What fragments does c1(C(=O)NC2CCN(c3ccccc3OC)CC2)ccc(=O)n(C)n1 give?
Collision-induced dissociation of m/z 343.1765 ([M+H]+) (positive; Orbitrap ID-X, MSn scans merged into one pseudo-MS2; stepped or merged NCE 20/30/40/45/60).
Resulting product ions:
                   mz    relative abundance
-------------------------------------------
              120.044                   100
              190.123                    71
               65.039                    49
              174.091                    48
              162.091                    35
              130.065                    33
               55.054                    25
              136.076                    22
              343.177                    21
              132.044                    16
              147.068                    16
              137.035                    15
              146.060                    15
              121.052                    14
               93.033                    13
              133.052                    10
              103.054                     9
              118.065                     8
              131.073                     8
               93.057                     8
